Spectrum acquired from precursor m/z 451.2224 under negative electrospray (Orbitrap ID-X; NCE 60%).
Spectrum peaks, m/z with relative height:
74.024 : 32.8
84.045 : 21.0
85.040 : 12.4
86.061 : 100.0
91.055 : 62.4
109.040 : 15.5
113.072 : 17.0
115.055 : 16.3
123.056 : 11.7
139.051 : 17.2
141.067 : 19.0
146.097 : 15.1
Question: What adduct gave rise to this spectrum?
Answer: [M-H]-
Question: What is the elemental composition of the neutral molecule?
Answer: C26H32N2O5
Question: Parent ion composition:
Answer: C26H31N2O5-
Question: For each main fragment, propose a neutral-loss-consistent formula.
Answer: 91.055 C7H7-, 86.061 C4H8NO-, 74.024 C2H4NO2-
Question: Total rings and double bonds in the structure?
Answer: 12
Question: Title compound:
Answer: Delapril
Question: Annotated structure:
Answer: CCOC(=O)C(CCc1ccccc1)NC(C)C(=O)N(CC(=O)O)C1Cc2ccccc2C1
